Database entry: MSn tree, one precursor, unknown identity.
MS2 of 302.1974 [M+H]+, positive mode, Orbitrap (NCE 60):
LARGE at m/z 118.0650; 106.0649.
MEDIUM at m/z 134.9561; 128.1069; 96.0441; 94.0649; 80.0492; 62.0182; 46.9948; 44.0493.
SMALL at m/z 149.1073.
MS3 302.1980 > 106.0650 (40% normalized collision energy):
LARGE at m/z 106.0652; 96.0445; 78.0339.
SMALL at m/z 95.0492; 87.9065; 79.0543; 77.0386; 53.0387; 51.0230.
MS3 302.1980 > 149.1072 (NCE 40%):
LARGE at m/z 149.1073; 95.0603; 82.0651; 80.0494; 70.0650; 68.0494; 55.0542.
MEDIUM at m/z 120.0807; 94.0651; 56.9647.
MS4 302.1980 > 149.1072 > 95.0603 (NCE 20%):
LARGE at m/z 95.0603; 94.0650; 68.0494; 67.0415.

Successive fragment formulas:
C16H24N5O+ -(C9H16N4O)-> C7H8N+
1. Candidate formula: C16H23N5O
2. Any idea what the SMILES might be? COC1CCN(Cc2cn(CCc3ccccn3)nn2)CC1
